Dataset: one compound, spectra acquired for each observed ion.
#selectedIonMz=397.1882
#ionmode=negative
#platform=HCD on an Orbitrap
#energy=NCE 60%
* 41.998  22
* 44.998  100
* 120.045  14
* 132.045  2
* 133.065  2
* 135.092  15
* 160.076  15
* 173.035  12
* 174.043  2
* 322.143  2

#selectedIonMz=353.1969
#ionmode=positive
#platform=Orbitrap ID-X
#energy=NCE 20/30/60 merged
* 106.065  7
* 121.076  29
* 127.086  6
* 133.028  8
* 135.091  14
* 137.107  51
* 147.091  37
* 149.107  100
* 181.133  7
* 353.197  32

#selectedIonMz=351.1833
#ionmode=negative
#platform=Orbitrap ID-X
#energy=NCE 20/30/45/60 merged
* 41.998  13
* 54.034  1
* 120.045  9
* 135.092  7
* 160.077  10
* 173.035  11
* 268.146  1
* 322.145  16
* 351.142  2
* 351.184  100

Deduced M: 352.1900 from 397.1882 as [M+HCOO]-; 352.1896 from 353.1969 as [M+H]+; 352.1906 from 351.1833 as [M-H]-.
formula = C20H24N4O2
fragments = from the [M+H]+ precursor, 149.107 C9H13N2+; 147.091 C9H11N2+; 137.107 C8H13N2+; 135.091 C8H11N2+; 121.076 C7H9N2+
smiles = Cn1nc2c(c1CNC(=O)c1cccc(C(=O)NC3CC3)c1)CCCC2
